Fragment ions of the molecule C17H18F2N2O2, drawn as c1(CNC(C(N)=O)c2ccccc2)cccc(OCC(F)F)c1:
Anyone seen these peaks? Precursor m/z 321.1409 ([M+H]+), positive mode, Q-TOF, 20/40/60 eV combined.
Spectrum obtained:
77.0388=7%  78.0464=4%  79.0545=6%  91.0545=13%  106.0656=10%  107.0496=10%  134.0604=4%  171.0622=100%  276.1199=41%  321.1413=12%
CCS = 174.8
